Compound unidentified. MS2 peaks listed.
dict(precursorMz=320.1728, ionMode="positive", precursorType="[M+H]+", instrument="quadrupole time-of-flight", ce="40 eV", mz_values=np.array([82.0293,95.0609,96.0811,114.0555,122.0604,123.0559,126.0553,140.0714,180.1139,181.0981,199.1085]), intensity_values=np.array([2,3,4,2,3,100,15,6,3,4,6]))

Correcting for [M+H]+, the parent compound comes out at 320.1728 - 1.0073 = 319.1655 Da.
My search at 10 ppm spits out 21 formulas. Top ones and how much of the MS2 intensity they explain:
C12H22FN5O4 -0.2 ppm, 100%
C13H26N3O4P -1.8 ppm, 100%
C15H21N5O3 +3.4 ppm, 100%
Parsimony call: C15H21N5O3 (+3.4 ppm, RDBE 8) beats C12H22FN5O4, which covers the fragments equally but needs more heteroatom kinds.
Reading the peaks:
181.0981 C9H13N2O2+, loss of C6H9N3O
140.0714 C7H10NO2+, loss of C8H12N4O
126.0553 C6H8NO2+, loss of C9H14N4O
123.0559 C6H7N2O+, loss of C9H15N3O2
96.0811 C6H10N+, loss of C9H12N4O3
Solution: 1-[1-(2,5-dimethyl-1H-imidazole-4-carbonyl)azetidin-3-yl]-N-methyl-5-oxopyrrolidine-3-carboxamide (C15H21N5O3), SMILES CNC(=O)C1CC(=O)N(C2CN(C(=O)c3nc(C)[nH]c3C)C2)C1.
